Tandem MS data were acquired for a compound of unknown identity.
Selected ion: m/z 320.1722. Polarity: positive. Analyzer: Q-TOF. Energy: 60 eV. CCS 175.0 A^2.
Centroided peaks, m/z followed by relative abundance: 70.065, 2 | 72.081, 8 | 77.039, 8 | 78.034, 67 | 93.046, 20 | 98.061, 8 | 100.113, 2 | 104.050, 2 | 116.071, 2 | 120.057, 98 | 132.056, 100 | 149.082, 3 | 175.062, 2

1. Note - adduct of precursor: [M+H]+
2. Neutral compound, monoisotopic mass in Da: 319.1644
3. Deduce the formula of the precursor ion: C15H22N5O3+
4. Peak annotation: 132.056 C7H6N3+; 120.057 C6H6N3+; 78.034 C5H4N+
5. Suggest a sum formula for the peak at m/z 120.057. C6H6N3+
6. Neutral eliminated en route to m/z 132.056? C8H16N2O3
7. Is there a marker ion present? 72.081 = valine immonium
8. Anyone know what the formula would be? C15H21N5O3
9. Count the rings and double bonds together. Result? 8
10. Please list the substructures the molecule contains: amide; carbamate; pyridine
11. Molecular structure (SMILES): CCOC(=O)NC(C(=O)NCc1nnc2ccccn12)C(C)C
12. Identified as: ethyl N-{2-methyl-1-[({[1,2,4]triazolo[4,3-a]pyridin-3-yl}methyl)carbamoyl]propyl}carbamate
